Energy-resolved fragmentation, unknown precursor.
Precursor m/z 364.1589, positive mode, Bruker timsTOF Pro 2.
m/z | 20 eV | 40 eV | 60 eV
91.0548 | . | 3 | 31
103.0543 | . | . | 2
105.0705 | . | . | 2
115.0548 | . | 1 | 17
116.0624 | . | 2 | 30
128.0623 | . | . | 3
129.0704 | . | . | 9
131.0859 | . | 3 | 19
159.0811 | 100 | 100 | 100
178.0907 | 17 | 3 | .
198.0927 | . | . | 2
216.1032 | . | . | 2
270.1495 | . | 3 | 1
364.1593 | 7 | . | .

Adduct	[M+H]+
Fragments	178.0907 C7H16NO2S+, 159.0811 C11H11O+, 131.0859 C10H11+, 116.0624 C9H8+, 115.0548 C9H7+
Formula	C19H25NO4S
Smiles	CCCN(C(=O)Cc1coc2c(C)c(C)ccc12)C1CCS(=O)(=O)C1
